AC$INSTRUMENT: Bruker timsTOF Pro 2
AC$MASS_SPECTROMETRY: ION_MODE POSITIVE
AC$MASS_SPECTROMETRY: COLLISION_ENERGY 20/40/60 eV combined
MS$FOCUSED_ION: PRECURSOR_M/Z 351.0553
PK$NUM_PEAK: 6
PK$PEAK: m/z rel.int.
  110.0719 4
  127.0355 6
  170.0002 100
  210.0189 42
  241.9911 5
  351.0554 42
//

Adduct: [M+H]+
Candidate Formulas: C15H12F2N4S2 (+2.5 ppm), C15H12F5O2P (-4.2 ppm), C11H13Cl2FN6O2 (+5.5 ppm), C10H11FN4O9 (-8.5 ppm), C12H14ClF2N4O2P (-8.8 ppm); 137 CHNOPSFCl formulas within 10 ppm
Formula: C15H12F2N4S2
Rdbe: 11
Smiles: Fc1cccc(F)c1-c1csc(CSc2nnc(C3CC3)[nH]2)n1
